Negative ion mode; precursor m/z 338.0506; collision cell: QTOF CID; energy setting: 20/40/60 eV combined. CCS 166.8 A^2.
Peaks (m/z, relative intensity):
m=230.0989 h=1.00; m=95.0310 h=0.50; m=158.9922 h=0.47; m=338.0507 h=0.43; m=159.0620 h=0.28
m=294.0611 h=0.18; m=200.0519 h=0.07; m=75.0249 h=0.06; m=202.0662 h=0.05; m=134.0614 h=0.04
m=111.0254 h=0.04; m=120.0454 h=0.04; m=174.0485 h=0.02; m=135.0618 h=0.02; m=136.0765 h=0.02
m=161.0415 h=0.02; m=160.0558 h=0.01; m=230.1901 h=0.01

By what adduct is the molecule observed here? [M-H]-. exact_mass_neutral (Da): 339.0577. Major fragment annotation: 294.0611 C14H13FNO3S-, 158.9922 C6H4FO2S-, 134.0614 C8H8NO-, 111.0254 C6H4FO-, 95.0310 C6H4F-. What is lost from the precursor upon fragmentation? CO2 (carbon dioxide) to 294.0611. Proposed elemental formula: C15H14FNO5S. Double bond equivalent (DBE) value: 9. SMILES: CCN(c1cccc(O)c1)S(=O)(=O)c1cc(F)cc(C(=O)O)c1.
